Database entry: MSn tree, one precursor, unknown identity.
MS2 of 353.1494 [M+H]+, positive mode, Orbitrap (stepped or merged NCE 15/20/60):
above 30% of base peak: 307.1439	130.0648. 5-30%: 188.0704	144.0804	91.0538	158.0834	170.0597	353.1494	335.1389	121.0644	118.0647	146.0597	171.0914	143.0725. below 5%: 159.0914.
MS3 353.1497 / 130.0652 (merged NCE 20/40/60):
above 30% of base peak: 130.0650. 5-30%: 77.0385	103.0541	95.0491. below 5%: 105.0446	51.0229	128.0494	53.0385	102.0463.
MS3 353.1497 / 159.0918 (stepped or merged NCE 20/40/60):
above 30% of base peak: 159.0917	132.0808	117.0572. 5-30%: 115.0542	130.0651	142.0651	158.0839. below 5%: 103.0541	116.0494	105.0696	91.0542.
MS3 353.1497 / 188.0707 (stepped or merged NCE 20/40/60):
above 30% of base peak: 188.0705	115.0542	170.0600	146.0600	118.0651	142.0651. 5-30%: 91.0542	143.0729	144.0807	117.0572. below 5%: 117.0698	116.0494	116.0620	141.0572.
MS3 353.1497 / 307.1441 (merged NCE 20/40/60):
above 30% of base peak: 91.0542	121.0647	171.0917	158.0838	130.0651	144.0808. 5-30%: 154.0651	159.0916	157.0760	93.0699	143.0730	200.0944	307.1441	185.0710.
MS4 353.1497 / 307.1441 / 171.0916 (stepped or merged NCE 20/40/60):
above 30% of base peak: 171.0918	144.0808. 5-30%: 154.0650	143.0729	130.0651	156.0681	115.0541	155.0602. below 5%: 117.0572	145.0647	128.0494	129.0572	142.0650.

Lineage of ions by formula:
C20H21N2O4+, minus C11H13NO4 gives C9H8N+
C20H21N2O4+, minus C10H10O4 gives C10H11N2+
C20H21N2O4+, minus C9H11NO2 gives C11H10NO2+
C20H21N2O4+, minus CH2O2 gives C19H19N2O2+, minus C8H8O2 gives C11H11N2+
What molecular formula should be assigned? C20H20N2O4. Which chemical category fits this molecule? Organic acids and derivatives > Carboxylic acids and derivatives > Amino acids, peptides, and analogues. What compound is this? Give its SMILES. Cc1ccccc1OCC(=O)NC(Cc1c[nH]c2ccccc12)C(=O)O. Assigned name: 3-indol-3-yl-2-[2-(2-methylphenoxy)acetylamino]propanoic acid.
